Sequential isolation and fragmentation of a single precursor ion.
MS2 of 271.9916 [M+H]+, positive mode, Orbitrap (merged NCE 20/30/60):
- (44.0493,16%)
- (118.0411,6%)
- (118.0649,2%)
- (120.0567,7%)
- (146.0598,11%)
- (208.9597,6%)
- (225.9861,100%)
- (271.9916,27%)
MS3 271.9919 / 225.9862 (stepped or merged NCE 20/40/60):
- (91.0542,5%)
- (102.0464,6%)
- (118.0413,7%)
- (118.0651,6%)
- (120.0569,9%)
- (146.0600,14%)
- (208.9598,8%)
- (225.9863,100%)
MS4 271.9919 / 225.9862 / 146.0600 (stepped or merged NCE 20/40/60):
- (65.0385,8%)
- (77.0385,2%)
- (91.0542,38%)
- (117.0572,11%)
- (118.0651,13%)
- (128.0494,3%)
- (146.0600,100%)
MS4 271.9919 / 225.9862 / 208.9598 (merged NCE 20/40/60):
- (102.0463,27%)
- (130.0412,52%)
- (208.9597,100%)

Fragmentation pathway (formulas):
C10H11BrNO3+, minus CH2O2 gives C9H9BrNO+, minus BrH gives C9H8NO+
C10H11BrNO3+, minus CH2O2 gives C9H9BrNO+, minus H3N gives C9H6BrO+
Formula: C10H10BrNO3
Smiles: O=C(O)C1NCCOc2ccc(Br)cc21
